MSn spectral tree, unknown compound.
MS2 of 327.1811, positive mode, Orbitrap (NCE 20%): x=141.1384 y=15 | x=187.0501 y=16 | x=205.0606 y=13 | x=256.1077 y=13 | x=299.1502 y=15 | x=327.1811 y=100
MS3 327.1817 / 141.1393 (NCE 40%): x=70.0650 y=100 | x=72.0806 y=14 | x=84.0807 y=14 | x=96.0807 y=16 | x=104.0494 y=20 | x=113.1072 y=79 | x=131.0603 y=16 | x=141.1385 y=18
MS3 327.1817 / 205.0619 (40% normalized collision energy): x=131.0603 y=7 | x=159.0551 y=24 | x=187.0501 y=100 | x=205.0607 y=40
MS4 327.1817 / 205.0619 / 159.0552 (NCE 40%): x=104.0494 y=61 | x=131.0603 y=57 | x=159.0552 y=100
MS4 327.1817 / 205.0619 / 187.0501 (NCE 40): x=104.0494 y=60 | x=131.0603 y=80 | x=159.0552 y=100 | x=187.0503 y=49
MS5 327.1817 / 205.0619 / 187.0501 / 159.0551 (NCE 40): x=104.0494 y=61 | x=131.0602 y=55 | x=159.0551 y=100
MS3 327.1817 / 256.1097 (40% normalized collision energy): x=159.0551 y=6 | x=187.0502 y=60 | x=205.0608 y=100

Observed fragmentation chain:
C18H23N4O2+, minus C10H6N2O2 gives C8H17N2+
C18H23N4O2+, minus C5H16NO2 gives C13H7N3+
C18H23N4O2+, minus C4H9N gives C14H14N3O2+
Question: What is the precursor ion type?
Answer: [M+H]+
Question: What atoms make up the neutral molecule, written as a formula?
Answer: C18H22N4O2
Question: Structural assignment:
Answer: Cc1ccc2c(=O)c(C(=O)N3CCC(N4CCCC4)C3)c[nH]c2n1
